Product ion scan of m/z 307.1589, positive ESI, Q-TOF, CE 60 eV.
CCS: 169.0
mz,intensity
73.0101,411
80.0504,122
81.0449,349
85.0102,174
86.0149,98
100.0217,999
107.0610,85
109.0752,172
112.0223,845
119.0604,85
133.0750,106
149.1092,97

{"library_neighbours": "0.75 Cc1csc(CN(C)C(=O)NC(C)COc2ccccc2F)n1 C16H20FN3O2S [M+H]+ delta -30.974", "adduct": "[M+H]+", "formula": "C15H22N4OS", "groups": "secondary amine, pyrazole, thiazole", "smiles": "CCn1cc(C2OCCC2CNCc2scnc2C)cn1", "name": "{[2-(1-ethyl-1H-pyrazol-4-yl)oxolan-3-yl]methyl}[(4-methyl-1,3-thiazol-5-yl)methyl]amine"}
